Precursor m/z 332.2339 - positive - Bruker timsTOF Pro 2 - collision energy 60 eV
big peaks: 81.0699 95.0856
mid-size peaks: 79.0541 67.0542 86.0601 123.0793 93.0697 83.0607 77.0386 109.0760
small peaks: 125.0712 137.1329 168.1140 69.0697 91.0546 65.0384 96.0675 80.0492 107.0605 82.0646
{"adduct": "[M+H]+", "formula": "C19H29N3O2", "name": "4-(decahydronaphthalene-2-carbonyl)-2-(1-methyl-1H-pyrazol-4-yl)morpholine", "smiles": "Cn1cc(C2CN(C(=O)C3CCC4CCCCC4C3)CCO2)cn1"}
